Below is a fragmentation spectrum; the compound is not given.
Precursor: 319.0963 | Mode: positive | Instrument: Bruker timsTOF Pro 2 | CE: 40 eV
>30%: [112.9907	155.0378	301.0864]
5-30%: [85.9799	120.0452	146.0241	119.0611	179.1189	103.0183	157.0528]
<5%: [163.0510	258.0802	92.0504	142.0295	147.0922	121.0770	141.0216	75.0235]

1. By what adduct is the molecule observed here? [M+H]+
2. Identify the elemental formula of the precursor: C15H16ClN4O2+
3. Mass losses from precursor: H2O (water) to 301.0864
4. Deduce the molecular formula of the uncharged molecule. C15H15ClN4O2
5. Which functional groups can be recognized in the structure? amide, benzene ring, pyrimidine, aryl chloride
6. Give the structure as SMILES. CC(C)c1ncc(Cl)c(C(=O)Nc2ccc(C(N)=O)cc2)n1
7. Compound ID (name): N-(4-carbamoylphenyl)-5-chloro-2-(propan-2-yl)pyrimidine-4-carboxamide
